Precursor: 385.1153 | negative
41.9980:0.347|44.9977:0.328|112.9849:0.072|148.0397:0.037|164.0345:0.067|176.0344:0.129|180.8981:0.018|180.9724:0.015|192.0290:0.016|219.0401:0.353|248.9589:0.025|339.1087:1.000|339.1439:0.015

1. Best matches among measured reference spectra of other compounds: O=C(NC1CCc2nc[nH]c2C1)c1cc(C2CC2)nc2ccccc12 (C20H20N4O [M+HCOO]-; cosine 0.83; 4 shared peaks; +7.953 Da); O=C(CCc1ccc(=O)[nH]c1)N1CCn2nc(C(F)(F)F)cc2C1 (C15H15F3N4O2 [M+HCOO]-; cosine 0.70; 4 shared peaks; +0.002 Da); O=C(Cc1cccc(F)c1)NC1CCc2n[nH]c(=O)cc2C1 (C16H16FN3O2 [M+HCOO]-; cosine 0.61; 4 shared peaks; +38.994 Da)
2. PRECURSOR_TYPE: [M+HCOO]-
3. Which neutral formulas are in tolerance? C17H16N4O4 (-0.2 ppm), C10H16N10O2S (-2.2 ppm), C10H22ClN6O3P (-2.5 ppm); 38 CHNOPSFCl formulas within 5 ppm
4. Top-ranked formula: C17H16N4O4
5. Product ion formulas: 339.1087 C17H15N4O4-; 148.0397 C8H6NO2-; 44.9977 CHO2-; 41.9980 CNO-
6. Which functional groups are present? amide; benzene ring
7. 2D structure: CCn1cccc1-c1noc(CNC(=O)c2ccc3c(c2)OCO3)n1
8. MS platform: Orbitrap ID-X
9. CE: stepped or merged NCE 15/20/60
